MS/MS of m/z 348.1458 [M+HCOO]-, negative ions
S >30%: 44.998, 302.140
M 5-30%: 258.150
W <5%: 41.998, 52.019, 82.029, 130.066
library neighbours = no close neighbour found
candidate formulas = C9H23ClFN5O3 (+0.8 ppm), C17H21NO4 (+1.8 ppm), C14H22FNO5 (-2.0 ppm), C15H23F2NOS (+2.5 ppm), C18H17N5 (-2.6 ppm); 11 CHNOPSFCl formulas within 5 ppm
formula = C17H21NO4
fragments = 302.140 C17H20NO4-, 258.150 C16H20NO2-, 130.066 C9H8N-, 44.998 CHO2-, 41.998 CNO-
groups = lactone, amide, alcohol, benzene ring
smiles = O=C1OC(C(=O)NCC2(O)CCCCC2)Cc2ccccc21
instrument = Orbitrap ID-X
collision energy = merged NCE 15/20/60
